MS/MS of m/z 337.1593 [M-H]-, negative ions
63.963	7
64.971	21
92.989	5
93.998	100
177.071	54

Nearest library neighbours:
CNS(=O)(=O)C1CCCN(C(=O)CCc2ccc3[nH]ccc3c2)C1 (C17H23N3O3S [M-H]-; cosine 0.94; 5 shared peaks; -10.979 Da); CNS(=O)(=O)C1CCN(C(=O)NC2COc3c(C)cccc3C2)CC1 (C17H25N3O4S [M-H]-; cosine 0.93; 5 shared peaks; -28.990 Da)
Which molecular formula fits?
C17H26N2O3S
Peak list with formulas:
93.998 CH4NO2S-; 92.989 CH3NO2S-; 64.971 HO2S-; 63.963 O2S-
Q: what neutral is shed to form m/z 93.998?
C16H21NO
DBE:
6
Structure, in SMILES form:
CNS(=O)(=O)C1CCCN(C(=O)CCc2ccc(C)cc2C)C1
Which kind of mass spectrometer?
Bruker timsTOF Pro 2
Collision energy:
40 eV
CCS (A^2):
180.9
